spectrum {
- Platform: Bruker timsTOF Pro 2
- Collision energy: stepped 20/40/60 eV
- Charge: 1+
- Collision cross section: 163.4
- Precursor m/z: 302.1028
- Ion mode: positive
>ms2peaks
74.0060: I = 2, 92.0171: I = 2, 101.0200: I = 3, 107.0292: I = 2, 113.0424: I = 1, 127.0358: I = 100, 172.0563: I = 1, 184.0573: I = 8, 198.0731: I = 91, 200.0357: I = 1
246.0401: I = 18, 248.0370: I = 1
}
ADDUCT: [M+H]+
FORMULA: C14H17F2NO2S
SMILES: c1(CC(=O)N2CCS(=O)CC2(C)C)c(F)cccc1F
